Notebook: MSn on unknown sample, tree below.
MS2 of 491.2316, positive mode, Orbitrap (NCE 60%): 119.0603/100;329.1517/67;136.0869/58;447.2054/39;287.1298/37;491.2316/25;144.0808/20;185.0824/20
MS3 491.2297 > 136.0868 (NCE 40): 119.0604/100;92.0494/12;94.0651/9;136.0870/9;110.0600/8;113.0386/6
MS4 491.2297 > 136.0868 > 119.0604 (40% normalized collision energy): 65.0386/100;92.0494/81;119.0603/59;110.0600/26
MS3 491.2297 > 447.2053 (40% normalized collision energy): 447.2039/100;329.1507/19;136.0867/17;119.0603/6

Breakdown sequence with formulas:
C28H27N8O+ -(C2H4O)-> C26H23N8+
Selected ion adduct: [M+H]+. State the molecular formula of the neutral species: C28H26N8O. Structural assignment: Cc1ccc(-c2ncn(-c3ccc(Nc4nccc(-c5cccc(N6CCOCC6)c5)n4)cc3)n2)cn1.
